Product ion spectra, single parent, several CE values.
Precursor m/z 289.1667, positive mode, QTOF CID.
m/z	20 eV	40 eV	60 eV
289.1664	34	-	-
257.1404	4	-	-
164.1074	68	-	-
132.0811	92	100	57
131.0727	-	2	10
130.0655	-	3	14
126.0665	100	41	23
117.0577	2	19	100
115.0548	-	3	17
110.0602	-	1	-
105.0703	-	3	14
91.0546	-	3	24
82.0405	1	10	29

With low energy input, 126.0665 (C5H8N3O+) is the prominent product ion; with high energy input, 117.0577 (C8H7N+) is.
Adduct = [M+H]+
Fragments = 164.1074 C10H14NO+; 132.0811 C9H10N+; 131.0727 C9H9N+; 130.0655 C9H8N+; 126.0665 C5H8N3O+; 117.0577 C8H7N+; 115.0548 C9H7+; 105.0703 C8H9+
Formula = C15H20N4O2
Smiles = COCCc1ccccc1NCc1nnc2n1CCOC2
